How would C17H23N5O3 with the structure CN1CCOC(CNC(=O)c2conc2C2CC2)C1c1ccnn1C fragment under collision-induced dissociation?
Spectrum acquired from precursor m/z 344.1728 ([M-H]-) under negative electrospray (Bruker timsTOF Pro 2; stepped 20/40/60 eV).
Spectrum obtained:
>30%: m/z 277.132
5-30%: m/z 160.090,161.071,233.153
<5%: m/z 94.030,146.040,202.061,344.179
Collision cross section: 181.1
